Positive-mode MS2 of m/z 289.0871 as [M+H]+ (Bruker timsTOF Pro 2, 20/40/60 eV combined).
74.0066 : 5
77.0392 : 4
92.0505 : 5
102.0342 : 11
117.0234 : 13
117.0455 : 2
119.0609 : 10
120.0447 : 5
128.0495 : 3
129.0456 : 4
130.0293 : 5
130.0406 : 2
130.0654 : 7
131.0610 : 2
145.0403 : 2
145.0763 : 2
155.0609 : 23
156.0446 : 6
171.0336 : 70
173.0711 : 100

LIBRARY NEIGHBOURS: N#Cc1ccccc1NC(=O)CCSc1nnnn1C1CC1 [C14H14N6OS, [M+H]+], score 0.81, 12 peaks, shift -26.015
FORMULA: C12H12N6OS
RDBE: 10
GROUPS: amide, nitrile, thioether, benzene ring
SMILES: Cn1nnnc1SCCC(=O)Nc1ccccc1C#N
